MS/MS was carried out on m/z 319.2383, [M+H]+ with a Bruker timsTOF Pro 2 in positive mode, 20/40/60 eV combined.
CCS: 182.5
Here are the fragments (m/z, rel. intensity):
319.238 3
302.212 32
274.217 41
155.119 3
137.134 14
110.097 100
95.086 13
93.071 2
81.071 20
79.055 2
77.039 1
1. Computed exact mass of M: 318.2307
2. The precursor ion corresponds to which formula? C19H31N2O2+
3. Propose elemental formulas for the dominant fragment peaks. 302.212 C19H28NO2+, 274.217 C18H28NO+, 155.119 C8H15N2O+, 137.134 C10H17+, 110.097 C7H12N+, 95.086 C7H11+, 81.071 C6H9+
4. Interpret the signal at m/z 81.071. C6H9+
5. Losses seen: H3N (ammonia) to 302.212, CH3NO (formamide (or NH3 + CO)) to 274.217
6. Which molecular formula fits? C19H30N2O2
7. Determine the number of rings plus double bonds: 6
8. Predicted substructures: amide; pyrrolidine
9. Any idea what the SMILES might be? NC(=O)C1C2CCCC2CN1C(=O)C1CCC2CCCCC2C1
